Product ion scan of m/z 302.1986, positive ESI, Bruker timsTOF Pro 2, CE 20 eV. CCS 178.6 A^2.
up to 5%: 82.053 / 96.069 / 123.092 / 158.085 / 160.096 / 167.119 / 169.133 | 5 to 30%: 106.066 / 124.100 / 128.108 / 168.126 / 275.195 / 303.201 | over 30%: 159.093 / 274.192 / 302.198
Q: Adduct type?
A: [M+H]+
Q: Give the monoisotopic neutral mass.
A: 301.1903
Q: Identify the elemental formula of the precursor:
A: C16H24N5O+
Q: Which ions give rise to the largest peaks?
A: 128.108 C7H14NO+; 106.066 C7H8N+
Q: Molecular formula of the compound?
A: C16H23N5O
Q: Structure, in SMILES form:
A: Cc1ncccc1Cn1cc(CN2CC(C)OC(C)C2)nn1
